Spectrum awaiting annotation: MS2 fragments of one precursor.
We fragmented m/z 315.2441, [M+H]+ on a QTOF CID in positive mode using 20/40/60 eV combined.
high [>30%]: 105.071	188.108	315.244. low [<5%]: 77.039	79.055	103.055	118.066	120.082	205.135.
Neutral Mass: 314.2358
Precursor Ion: C20H31N2O+
Fragments: 188.108 C12H14NO+, 105.071 C8H9+, 103.055 C8H7+, 79.055 C6H7+, 77.039 C6H5+
Diagnostic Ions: 77.039 = phenyl
Formula: C20H30N2O
Rdbe: 7
Groups: lactam, secondary amine, benzene ring
Smiles: CC(NCc1ccccc1CN1CCCC1=O)C1CCCCC1
